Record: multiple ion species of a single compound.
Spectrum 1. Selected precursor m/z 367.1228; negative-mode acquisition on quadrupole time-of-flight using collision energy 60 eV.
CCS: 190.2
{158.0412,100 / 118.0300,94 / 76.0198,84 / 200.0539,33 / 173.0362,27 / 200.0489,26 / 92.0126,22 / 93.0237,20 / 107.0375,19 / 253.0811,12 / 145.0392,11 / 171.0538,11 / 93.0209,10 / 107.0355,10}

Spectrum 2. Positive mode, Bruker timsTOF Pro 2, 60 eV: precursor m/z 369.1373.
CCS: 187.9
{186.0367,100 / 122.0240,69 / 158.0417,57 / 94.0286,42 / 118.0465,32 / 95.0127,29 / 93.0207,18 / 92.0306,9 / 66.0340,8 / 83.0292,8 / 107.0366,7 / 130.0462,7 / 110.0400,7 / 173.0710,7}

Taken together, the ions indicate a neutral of 368.1301 from 367.1228 as [M-H]-, 368.1300 from 369.1373 as [M+H]+.
1. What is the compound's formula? C16H18F2N4O4
2. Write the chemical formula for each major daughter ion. from the [M+H]+ precursor, 186.0367 C8H6F2NO2+, 158.0417 C7H6F2NO+, 122.0240 C6H4NO2+, 94.0286 C5H4NO+, 66.0340 C4H4N+
3. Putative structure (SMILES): Cc1noc(C2(NC(=O)c3ccc(OCC(F)F)nc3)CCOCC2)n1
